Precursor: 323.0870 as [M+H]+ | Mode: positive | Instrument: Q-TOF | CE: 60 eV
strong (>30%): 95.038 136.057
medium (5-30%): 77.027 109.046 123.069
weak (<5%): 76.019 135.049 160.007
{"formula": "C15H15FN2O3S", "fragments": "160.007 C5H6NO3S+, 136.057 C8H7FN+, 109.046 C7H6F+", "groups": "aniline nitrogen, sulfonamide, benzene ring, pyridine, aryl fluoride", "smiles": "CCOc1ccc(S(=O)(=O)N2CCc3ccc(F)cc32)cn1", "name": "1-[(6-ethoxypyridin-3-yl)sulfonyl]-6-fluoro-2,3-dihydro-1H-indole"}
